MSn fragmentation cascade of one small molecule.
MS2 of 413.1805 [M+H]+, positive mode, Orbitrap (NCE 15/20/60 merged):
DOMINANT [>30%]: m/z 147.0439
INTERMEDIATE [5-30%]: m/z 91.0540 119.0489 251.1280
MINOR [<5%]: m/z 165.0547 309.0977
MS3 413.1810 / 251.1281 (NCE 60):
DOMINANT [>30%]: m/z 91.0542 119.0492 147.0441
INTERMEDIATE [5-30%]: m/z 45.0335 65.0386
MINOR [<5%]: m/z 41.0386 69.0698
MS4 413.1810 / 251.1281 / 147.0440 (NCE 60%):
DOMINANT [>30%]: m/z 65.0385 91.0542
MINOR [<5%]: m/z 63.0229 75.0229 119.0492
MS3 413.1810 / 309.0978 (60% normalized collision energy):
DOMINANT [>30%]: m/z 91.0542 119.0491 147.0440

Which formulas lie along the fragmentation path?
C20H29O9+, minus C6H10O5 gives C14H19O4+, minus C5H12O2 gives C9H7O2+
- Which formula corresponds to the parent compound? C20H28O9
- Proposed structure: CC(CC(C)OC1OC(CO)C(O)C(O)C1O)OC(=O)C=Cc1ccc(O)cc1
